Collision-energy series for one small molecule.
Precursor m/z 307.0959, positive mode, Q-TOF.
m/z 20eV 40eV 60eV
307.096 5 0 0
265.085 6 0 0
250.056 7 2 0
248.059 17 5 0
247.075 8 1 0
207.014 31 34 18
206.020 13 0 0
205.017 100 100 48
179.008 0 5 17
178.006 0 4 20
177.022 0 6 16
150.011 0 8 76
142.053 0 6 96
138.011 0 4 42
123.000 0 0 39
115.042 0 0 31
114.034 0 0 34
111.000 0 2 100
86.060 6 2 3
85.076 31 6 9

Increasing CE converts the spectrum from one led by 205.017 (C10H6ClN2O+) to one led by 111.000 (C6H4Cl+).
Q: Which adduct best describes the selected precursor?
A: [M+H]+
Q: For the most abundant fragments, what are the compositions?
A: 248.059 C12H11ClN3O+, 205.017 C10H6ClN2O+, 177.022 C9H6ClN2+, 142.053 C9H6N2+, 111.000 C6H4Cl+, 85.076 C4H9N2+
Q: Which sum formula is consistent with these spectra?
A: C14H15ClN4O2
Q: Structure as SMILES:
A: CC(=O)NCCNC(=O)c1cnn(-c2ccc(Cl)cc2)c1
Q: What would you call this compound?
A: N-(2-{[1-(4-chlorophenyl)-1H-pyrazol-4-yl]formamido}ethyl)acetamide
